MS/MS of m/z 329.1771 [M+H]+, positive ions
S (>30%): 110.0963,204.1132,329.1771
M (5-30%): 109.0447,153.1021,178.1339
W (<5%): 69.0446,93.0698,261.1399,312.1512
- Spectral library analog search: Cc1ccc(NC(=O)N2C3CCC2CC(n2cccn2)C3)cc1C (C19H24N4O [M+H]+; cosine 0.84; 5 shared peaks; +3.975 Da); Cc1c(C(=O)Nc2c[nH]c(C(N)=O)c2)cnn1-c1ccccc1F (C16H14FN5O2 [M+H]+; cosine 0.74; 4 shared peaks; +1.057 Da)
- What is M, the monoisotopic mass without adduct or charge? 328.1699
- Deduce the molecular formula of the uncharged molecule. C18H21FN4O
- Fragment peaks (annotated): 204.1132 C11H14N3O+, 178.1339 C10H16N3+, 153.1021 C8H13N2O+, 110.0963 C7H12N+, 109.0447 C7H6F+
- 2D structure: O=C(NCc1ccc(F)cc1)N1C2CCC1CC(n1cccn1)C2
- Which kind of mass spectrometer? Orbitrap ID-X
- CE: NCE 20
